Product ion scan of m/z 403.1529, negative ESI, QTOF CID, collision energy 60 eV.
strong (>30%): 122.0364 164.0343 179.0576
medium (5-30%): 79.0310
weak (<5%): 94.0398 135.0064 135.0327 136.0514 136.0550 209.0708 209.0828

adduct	[M-H]-
neutral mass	404.1597
formula	C21H20N6O3
fragments	209.0708 C13H9N2O-; 179.0576 C7H7N4O2-
smiles	n1(CC(=O)Nc2ccc(Nc3ccccc3)cc2)cnc2c1c(=O)n(C)c(=O)n2C
